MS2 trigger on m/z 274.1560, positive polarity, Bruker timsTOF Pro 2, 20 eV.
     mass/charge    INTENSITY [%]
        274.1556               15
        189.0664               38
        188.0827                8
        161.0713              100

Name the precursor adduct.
[M+H]+
exact_mass_neutral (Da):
273.1477
MolecularFormula:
C15H19N3O2
Fragment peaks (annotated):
189.0664 C10H9N2O2+, 188.0827 C10H10N3O+, 161.0713 C9H9N2O+
Functional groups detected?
amide, benzene ring, imidazole
Structure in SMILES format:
Cn1c(=O)n(CC(=O)NC2CCCC2)c2ccccc21
Proper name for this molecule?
N-cyclopentyl-2-(3-methyl-2-oxo-2,3-dihydro-1H-1,3-benzodiazol-1-yl)acetamide
